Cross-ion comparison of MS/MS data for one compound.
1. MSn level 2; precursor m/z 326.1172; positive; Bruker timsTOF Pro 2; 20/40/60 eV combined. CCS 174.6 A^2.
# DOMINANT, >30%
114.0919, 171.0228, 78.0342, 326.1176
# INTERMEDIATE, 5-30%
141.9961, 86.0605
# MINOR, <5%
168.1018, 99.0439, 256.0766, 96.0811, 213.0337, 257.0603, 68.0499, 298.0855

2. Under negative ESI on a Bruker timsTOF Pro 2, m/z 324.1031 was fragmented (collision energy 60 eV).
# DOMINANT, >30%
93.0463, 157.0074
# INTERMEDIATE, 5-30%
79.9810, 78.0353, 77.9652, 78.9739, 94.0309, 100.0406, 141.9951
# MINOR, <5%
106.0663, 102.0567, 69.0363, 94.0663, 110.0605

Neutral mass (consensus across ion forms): 325.1099 from 326.1172 as [M+H]+; 325.1104 from 324.1031 as [M-H]-
Determine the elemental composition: C14H19N3O4S. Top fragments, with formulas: from the [M-H]- precursor, 157.0074 C5H5N2O2S-; 93.0463 C5H5N2-; 79.9810 H2NO2S-; 78.0353 C5H4N-; 77.9652 NO2S-. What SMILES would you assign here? O=C(CCNS(=O)(=O)c1cccnc1)N1CCOCC12CC2. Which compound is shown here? N-(3-{7-oxa-4-azaspiro[2.5]octan-4-yl}-3-oxopropyl)pyridine-3-sulfonamide.
